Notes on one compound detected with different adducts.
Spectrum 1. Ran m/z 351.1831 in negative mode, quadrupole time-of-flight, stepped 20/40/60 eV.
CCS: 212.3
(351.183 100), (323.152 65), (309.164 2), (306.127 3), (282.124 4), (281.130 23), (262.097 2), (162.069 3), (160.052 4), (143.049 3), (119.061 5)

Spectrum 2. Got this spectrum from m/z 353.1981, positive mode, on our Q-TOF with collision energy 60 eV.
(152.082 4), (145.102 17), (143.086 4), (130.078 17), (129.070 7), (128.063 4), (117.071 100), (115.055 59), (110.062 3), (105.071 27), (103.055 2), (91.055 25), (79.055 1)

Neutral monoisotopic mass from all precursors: 352.1904 from 351.1831 as [M-H]-, 352.1908 from 353.1981 as [M+H]+.
Question: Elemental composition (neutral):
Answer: C20H24N4O2
Question: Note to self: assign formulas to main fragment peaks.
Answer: from the [M+H]+ precursor, 130.078 C10H10+, 117.071 C9H9+, 115.055 C9H7+, 105.071 C8H9+, 91.055 C7H7+
Question: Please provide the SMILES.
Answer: Cc1ccccc1C1(C(=O)N2CCC(c3cc(O)nc(N)n3)C2)CCC1
